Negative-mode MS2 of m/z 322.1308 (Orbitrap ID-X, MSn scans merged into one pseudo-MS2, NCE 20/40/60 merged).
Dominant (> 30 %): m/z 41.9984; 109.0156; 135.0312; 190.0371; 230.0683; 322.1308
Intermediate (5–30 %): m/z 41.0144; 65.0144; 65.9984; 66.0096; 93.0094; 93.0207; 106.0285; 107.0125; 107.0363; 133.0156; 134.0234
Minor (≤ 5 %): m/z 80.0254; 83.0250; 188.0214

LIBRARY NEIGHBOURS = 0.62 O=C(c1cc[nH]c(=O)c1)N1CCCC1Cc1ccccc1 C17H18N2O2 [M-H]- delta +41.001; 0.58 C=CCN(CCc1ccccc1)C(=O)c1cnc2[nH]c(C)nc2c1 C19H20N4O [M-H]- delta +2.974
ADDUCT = [M-H]-
FORMULA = C17H17N5O2
PRECURSOR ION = C17H16N5O2-
DIAGNOSTIC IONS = 41.9984 = cyanate
RDBE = 12
SMILES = O=C(c1cc(=O)n2[nH]cnc2n1)N1CCC(Cc2ccccc2)C1
